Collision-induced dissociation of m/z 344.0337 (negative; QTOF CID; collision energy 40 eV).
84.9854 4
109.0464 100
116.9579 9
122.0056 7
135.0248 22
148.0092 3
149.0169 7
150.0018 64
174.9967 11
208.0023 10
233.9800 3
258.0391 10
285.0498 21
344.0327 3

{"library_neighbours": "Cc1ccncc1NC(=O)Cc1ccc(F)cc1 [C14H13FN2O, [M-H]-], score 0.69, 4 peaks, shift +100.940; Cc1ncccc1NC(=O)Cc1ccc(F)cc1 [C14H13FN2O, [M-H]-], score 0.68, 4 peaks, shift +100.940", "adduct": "[M-H]-", "formula": "C16H12FN3OS2", "fragments": "150.0018 C7H4NOS-, 135.0248 C8H4FO-, 109.0464 C7H6F-", "smiles": "c1(NC(=O)Cc2ccc(F)cc2)ccc(Sc2nncs2)cc1", "name": "2-(4-fluorophenyl)-N-[4-(1,3,4-thiadiazol-2-ylsulfanyl)phenyl]acetamide"}
